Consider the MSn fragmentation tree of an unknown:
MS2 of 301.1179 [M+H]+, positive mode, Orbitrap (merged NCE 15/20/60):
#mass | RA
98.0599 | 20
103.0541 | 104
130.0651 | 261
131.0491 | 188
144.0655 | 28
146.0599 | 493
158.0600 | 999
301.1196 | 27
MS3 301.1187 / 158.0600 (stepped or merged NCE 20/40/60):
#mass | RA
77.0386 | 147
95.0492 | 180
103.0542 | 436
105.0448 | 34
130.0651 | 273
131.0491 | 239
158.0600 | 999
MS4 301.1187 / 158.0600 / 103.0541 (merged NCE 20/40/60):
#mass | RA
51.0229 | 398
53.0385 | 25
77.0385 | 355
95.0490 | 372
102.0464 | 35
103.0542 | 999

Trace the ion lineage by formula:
C16H17N2O4+, minus C6H9NO3 gives C10H8NO+, minus C2HNO gives C8H7+
Question: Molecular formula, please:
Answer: C16H16N2O4
Question: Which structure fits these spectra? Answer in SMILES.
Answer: O=C(O)C1CCC1C(=O)NCc1c[nH]c(=O)c2ccccc12
